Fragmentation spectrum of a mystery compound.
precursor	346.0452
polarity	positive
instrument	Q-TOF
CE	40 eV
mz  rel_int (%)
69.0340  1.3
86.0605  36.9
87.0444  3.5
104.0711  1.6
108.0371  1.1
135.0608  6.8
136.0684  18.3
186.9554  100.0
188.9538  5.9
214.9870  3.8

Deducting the [M+H]+ adduct from the precursor gives 346.0452 - 1.0073 = 345.0379 Da.
The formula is C14H17BrFNO3 (+1.0 ppm, RDBE 6).
Formulas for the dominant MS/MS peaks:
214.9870 C9H9BrF+, loss of C5H9NO3
186.9554 C7H5BrF+, loss of C7H13NO3
136.0684 C9H9F+, loss of C5H9BrNO3
135.0608 C9H8F+, loss of C5H10BrNO3
87.0444 C4H7O2+, loss of C10H11BrFNO
86.0605 C4H8NO+, loss of C10H10BrFO2
Substructures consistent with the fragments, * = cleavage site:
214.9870 *C(C)Cc1ccc(F)c(Br)c1
186.9554 *Cc1ccc(F)c(Br)c1
136.0684 *c1cc(CC(*)C)ccc1F
135.0608 *c1cc(CC(*)C)ccc1F
With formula C14H17BrFNO3, the structure that explains the spectrum is CC(Cc1ccc(F)c(Br)c1)C(=O)NCCCC(=O)O.
Note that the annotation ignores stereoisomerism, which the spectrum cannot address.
